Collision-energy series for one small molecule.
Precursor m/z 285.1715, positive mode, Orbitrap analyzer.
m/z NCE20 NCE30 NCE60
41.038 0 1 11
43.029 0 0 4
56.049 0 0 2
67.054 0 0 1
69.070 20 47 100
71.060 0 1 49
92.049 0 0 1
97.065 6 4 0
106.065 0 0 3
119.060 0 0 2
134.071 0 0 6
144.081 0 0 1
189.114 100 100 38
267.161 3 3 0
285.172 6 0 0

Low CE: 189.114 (C10H13N4+) most intense. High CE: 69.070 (C5H9+) most intense.
Question: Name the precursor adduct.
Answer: [M+H]+
Question: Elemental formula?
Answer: C16H20N4O
Question: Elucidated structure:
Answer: CCc1nc(-c2ccccc2NC(=O)C2CCCC2)n[nH]1
